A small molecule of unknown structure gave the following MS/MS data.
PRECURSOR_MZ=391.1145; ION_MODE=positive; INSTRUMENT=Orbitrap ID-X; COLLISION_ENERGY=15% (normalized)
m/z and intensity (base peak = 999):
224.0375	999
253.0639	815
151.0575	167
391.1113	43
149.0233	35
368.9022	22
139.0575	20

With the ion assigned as [M+H]+, the free molecule has mass 391.1145 - 1.0073 = 390.1072.
86 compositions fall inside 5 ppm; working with C19H22N2O3S2 (+0.1 ppm; RDBE 10).
Assign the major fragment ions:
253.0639 C11H13N2O3S+, loss of C8H10S
224.0375 C10H10NO3S+, loss of C9H13NS
151.0575 C9H11S+, loss of C10H12N2O3S
Candidate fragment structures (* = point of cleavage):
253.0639 *CNS(=O)(=O)c1ccc(N2CCCC2=O)cc1
224.0375 *S(=O)(=O)c1ccc(N2CCCC2=O)cc1
151.0575 *Cc1csc2c1CCCC2
Result: 4-(2-oxopyrrolidin-1-yl)-N-(4,5,6,7-tetrahydro-1-benzothiophen-3-ylmethyl)benzenesulfonamide | C19H22N2O3S2 | O=C1CCCN1c1ccc(S(=O)(=O)NCc2csc3c2CCCC3)cc1
